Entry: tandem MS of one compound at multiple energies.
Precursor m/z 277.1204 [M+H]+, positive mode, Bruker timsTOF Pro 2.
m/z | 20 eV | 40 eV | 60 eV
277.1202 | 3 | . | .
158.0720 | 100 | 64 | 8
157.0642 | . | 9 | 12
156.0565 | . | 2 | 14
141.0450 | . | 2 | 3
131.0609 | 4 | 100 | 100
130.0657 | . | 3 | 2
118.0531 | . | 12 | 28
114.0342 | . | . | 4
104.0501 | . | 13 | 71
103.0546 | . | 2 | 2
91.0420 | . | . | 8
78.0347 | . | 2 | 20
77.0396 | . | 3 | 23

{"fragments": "158.0720 C9H8N3+, 157.0642 C9H7N3+, 156.0565 C9H6N3+, 78.0347 C5H4N+, 77.0396 C6H5+", "formula": "C15H12N6", "smiles": "N#Cc1cccnc1NCc1cccnc1-n1cccn1"}
